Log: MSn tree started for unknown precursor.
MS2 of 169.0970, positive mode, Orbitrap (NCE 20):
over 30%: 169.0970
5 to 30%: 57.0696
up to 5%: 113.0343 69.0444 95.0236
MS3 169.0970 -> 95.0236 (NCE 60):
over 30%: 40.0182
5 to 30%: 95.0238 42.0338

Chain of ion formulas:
C8H13N2O2+ -(C4H10O)-> C4H3N2O+
Which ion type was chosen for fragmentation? [M+H]+
MolecularFormula: C8H12N2O2
Structure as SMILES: CC(C)(C)c1[nH]ncc1C(=O)O
